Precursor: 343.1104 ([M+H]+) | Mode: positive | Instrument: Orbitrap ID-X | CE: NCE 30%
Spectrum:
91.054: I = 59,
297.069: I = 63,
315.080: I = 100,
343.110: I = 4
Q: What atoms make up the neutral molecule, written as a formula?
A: C18H18N2O3S
Q: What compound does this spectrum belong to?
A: ethyl 3-benzyl-2,5-dimethyl-4-oxo-3,4-dihydrothieno[3,4-d]pyrimidine-7-carboxylate
Q: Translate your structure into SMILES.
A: CCOC(=O)c1sc(C)c2c(=O)n(Cc3ccccc3)c(C)nc12
